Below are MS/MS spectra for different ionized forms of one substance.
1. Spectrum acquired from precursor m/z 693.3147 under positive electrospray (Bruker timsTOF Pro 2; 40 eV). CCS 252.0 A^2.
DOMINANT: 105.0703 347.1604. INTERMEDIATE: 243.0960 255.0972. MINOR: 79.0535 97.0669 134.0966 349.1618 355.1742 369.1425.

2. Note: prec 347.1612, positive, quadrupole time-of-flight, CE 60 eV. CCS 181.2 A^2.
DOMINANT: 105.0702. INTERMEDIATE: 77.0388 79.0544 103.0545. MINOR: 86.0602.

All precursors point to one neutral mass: 346.1537 from 693.3147 as [2M+H]+, 346.1539 from 347.1612 as [M+H]+.
Question: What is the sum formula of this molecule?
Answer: C18H22N2O5
Question: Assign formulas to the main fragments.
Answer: from the [M+H]+ precursor, 105.0702 C8H9+, 103.0545 C8H7+, 79.0544 C6H7+, 77.0388 C6H5+
Question: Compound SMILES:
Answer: Cc1ccc(CN2CC(C(=O)N3CCOC(C(=O)O)C3)CC2=O)cc1
